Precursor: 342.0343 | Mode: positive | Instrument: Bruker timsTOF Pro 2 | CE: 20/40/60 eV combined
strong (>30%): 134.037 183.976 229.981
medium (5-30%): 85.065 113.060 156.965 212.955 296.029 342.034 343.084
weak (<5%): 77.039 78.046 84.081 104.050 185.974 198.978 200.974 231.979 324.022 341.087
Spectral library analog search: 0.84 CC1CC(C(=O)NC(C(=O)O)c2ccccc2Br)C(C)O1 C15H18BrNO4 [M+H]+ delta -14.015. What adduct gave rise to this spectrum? [M+H]+. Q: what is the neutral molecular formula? C14H16BrNO4. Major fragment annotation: 296.029 C13H15BrNO2+, 229.981 C8H9BrNO2+, 183.976 C7H7BrN+, 134.037 C8H6O2+, 85.065 C5H9O+. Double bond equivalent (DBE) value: 7. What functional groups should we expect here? carboxylic acid, amide, benzene ring, aryl bromide. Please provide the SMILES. O=C(O)C(NC(=O)C1CCOCC1)c1ccccc1Br.
